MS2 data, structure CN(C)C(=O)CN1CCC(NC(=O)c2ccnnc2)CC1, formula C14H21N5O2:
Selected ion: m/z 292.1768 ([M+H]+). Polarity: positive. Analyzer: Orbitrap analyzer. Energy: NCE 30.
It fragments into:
44.0495 5 C2H6N+
148.0870 5 C8H10N3+
167.1180 13 C9H15N2O+
176.0821 38 C9H10N3O+
219.1243 100 C11H15N4O+
292.1774 5 C14H22N5O2+
